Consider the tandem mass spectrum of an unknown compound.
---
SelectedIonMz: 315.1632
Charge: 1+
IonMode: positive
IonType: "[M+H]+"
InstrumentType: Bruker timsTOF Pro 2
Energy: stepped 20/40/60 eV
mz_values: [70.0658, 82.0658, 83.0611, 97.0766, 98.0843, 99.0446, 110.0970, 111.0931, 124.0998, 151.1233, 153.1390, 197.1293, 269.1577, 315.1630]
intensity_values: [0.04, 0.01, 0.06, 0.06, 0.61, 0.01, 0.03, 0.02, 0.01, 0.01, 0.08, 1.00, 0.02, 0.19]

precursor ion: C14H21F2N4O2+
formula: C14H20F2N4O2
rdbe: 6
smiles: O=C(O)C(C1CC1)N1CCN(Cc2nccn2C(F)F)CC1
